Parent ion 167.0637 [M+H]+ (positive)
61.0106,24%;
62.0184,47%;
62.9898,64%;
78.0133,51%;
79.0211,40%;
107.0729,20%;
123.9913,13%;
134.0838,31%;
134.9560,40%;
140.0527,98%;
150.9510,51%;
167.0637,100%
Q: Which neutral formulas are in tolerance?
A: C8H10N2S (-0.3 ppm), C7H12ClFO (+2.1 ppm), C6H12FO2P (+3.2 ppm)
Q: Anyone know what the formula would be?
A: C8H10N2S
Q: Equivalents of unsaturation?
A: 5
Q: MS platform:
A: Orbitrap ID-X
Q: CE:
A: NCE 30%
